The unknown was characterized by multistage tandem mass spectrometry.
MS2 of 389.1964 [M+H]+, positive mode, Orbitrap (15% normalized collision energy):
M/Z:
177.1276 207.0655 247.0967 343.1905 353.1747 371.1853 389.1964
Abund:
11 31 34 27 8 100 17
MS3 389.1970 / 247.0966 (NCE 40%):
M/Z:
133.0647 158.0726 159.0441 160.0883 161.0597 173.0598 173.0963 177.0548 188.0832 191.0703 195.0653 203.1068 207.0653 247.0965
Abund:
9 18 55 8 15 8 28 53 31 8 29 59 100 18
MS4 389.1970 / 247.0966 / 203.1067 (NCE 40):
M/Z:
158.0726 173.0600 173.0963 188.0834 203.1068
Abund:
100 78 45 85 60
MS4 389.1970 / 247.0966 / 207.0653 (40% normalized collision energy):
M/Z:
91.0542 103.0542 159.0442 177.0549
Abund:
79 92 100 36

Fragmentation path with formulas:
C22H29O6+, minus C8H14O2 gives C14H15O4+, minus CO2 gives C13H15O2+
C22H29O6+, minus C8H14O2 gives C14H15O4+, minus C3H4 gives C11H11O4+
{"formula": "C22H28O6", "class": "Prenol lipids / Terpene lactones", "smiles": "COc1c(C)c2c(c(O)c1CC=C(C)CCC=C(C)CCC(=O)O)C(=O)OC2", "name": "Mycophenolic acid IV"}
